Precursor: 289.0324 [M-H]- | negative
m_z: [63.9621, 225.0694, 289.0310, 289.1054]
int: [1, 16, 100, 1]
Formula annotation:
C10H14N2O4S2
Which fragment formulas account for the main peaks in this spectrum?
225.0694 C10H13N2O2S-
SMILES:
NS(=O)(=O)c1ccc(N2CCCCS2(=O)=O)cc1
State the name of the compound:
sultiame
Which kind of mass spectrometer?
Orbitrap ID-X
Energy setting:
NCE 20%
